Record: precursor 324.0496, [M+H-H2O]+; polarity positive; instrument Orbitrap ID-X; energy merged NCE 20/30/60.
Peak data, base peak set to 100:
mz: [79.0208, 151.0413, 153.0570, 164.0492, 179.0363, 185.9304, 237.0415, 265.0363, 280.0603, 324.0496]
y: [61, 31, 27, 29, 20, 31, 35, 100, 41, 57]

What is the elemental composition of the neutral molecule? C17H11NO7. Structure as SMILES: COc1cccc2c1cc([N+](=O)[O-])c1c(C(=O)O)cc3c(c12)OCO3. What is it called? Aristolochic acid. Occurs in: Aristolochia kaempferi, Aristolochia mollissima and 53 more.
